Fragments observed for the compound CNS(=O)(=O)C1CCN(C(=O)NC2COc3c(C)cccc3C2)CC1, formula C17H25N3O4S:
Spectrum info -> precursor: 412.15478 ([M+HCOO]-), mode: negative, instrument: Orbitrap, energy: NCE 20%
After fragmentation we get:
Mz 44.99777, int 9; Mz 177.07030, int 100, id C6H13N2O2S-; Mz 366.15105, int 13, id C17H24N3O4S-
